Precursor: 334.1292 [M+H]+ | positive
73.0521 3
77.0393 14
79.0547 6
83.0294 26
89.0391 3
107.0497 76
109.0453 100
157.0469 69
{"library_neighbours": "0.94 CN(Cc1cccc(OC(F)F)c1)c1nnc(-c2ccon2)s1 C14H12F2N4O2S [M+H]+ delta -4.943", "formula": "C15H21F2NO3S", "fragments": "157.0469 C8H7F2O+; 109.0453 C7H6F+; 107.0497 C7H7O+", "smiles": "CC(C(=O)NC(C)(C)C)S(=O)Cc1cccc(OC(F)F)c1", "instrument": "Bruker timsTOF Pro 2", "collision_energy": "60 eV", "ccs": "168.4"}
